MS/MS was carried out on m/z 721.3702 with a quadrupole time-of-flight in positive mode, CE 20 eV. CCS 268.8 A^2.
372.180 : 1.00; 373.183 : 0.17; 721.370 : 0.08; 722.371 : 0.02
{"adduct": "[2M+Na]+", "formula": "C20H23N5O", "fragments": "372.180 C20H23N5NaO+"}
